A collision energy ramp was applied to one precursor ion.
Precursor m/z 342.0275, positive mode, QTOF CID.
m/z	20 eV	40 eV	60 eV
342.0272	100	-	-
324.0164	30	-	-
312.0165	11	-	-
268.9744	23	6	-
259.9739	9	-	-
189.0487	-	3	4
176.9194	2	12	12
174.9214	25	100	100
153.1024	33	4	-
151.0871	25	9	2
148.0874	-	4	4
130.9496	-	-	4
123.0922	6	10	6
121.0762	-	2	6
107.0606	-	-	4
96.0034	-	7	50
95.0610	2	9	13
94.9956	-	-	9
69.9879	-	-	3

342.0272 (C13H17BrN3OS+) is most intense at low collision energy but is overtaken by 174.9214 (C5H4BrS+) at high collision energy.
Question: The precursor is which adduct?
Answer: [M+H]+
Question: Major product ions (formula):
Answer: 324.0164 C13H15BrN3S+, 312.0165 C12H15BrN3S+, 174.9214 C5H4BrS+, 153.1024 C8H13N2O+, 151.0871 C8H11N2O+, 123.0922 C7H11N2+, 96.0034 C5H4S+, 95.0610 C5H7N2+
Question: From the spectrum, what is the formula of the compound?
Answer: C13H16BrN3OS
Question: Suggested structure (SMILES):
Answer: Cn1ccnc1C1OCCC1NCc1csc(Br)c1
